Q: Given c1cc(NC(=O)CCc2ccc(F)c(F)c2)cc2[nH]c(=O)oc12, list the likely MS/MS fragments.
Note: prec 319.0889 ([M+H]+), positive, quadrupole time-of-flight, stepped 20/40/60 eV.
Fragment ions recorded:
strong (>30%): 80.050 108.045 127.036 141.052 151.051 319.090
medium (5-30%): 101.021 101.039 107.061 121.046
weak (<5%): 75.023 107.031 169.046
Collision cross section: 173.9
